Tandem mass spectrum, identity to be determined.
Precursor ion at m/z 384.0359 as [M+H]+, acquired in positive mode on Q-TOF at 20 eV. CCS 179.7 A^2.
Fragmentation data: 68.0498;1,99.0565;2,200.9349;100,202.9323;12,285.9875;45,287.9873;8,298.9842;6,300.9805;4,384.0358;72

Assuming [M+H]+, what neutral mass results? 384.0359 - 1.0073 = 383.0286 Da.
Allowing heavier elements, C15H15BrFN3O3 fits at +1.4 ppm (RDBE 9).
Explaining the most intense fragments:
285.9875 C11H10BrFNO2+, loss of C4H6N2O
200.9349 C7H3BrFO+, loss of C8H13N3O2
Output: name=(3R,5R)-1-(3-bromo-4-fluorobenzoyl)-5-(5-ethyl-1,3,4-oxadiazol-2-yl)pyrrolidin-3-ol; formula=C15H15BrFN3O3; smiles=CCc1nnc(C2CC(O)CN2C(=O)c2ccc(F)c(Br)c2)o1
